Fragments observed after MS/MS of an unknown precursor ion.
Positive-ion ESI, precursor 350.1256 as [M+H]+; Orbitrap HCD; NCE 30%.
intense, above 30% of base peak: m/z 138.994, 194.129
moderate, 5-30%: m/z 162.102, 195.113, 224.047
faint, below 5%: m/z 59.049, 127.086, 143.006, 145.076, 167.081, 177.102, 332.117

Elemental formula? C17H20ClN3O3. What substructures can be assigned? amide, methoxy, benzene ring, pyrazole, aryl chloride. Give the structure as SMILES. COCCn1cc(C2OCCC2NC(=O)c2ccc(Cl)cc2)cn1.
